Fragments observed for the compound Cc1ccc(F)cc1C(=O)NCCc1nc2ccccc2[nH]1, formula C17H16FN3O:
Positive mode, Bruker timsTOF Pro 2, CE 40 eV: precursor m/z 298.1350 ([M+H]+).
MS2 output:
92.0507 = 5 / 109.0459 = 23 / 137.0404 = 30 / 145.0769 = 100
Collision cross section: 171.5
